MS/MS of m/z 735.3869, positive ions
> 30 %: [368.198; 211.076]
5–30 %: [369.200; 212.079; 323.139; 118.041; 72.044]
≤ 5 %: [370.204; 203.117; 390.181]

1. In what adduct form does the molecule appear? [2M+H]+
2. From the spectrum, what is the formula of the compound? C21H25N3O3
3. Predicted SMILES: C(=O)(c1ccc(COc2ccccc2)cc1)N1CCN(C(=O)N(C)C)CC1
4. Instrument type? Bruker timsTOF Pro 2
5. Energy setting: 20/40/60 eV combined
6. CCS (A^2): 275.2
